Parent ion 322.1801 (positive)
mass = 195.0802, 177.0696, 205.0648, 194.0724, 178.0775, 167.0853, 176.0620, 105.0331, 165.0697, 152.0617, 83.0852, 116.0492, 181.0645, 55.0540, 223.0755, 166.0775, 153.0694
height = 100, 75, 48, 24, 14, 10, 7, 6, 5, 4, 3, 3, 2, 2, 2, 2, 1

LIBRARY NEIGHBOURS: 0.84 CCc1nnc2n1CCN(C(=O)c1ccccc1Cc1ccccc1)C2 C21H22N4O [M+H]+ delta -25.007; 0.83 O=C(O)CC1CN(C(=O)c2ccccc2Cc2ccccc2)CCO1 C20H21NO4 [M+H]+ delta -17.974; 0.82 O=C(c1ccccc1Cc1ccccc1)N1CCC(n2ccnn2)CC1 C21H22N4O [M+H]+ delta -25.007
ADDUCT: [M+H]+
FORMULA: C21H23NO2
PRECURSOR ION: C21H24NO2+
DIAGNOSTIC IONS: 105.0331 = benzoyl
GROUPS: lactam; alcohol; benzene ring
SMILES: c1cccc(CC2(O)c3ccccc3C(=O)N2C2CCCCC2)c1
INSTRUMENT: Orbitrap ID-X
COLLISION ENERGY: 60% (normalized)
